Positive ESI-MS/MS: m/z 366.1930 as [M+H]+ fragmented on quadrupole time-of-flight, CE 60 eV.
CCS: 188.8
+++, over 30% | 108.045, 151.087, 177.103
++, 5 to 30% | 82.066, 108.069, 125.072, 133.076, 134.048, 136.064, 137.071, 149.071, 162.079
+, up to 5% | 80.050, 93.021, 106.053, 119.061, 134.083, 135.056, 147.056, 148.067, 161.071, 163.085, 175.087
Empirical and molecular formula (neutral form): C20H23N5O2. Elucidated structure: COc1ccnc(N2CCN(Cc3nc4ccccc4c(=O)n3C)CC2)c1.
